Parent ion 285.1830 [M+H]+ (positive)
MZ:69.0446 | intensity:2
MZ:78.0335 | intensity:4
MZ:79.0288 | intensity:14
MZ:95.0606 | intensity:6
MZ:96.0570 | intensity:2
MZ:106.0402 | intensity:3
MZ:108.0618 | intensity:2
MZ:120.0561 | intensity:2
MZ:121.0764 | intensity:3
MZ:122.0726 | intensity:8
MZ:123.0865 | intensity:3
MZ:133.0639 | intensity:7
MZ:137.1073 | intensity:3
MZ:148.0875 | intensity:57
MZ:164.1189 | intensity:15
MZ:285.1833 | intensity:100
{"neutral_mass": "284.1749", "candidate_formulas": "C14H24F4O (-2.1 ppm), C15H20N6 (+2.7 ppm), C19H24O2 (-6.7 ppm), C12H24N6S (-9.1 ppm); 14 CHNOPSFCl formulas within 10 ppm", "formula": "C15H20N6", "fragments": "164.1189 C9H14N3+, 148.0875 C8H10N3+, 79.0288 C4H3N2+", "rdbe": "9", "name": "2-(propan-2-yl)-4-[4-(pyrimidin-2-yl)piperazin-1-yl]pyrimidine", "smiles": "CC(C)c1nccc(N2CCN(c3ncccn3)CC2)n1", "instrument": "Bruker timsTOF Pro 2", "collision_energy": "stepped 20/40/60 eV", "ccs": "171.6"}
